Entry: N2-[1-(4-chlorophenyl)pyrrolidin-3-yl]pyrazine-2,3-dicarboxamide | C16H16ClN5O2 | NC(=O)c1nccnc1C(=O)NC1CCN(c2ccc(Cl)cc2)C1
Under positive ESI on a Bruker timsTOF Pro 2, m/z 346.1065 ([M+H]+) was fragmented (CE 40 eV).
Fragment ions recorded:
'180.0582': 100
'138.0115': 17
'178.0430': 6
'150.0308': 3
'111.0006': 3
'145.0893': 2
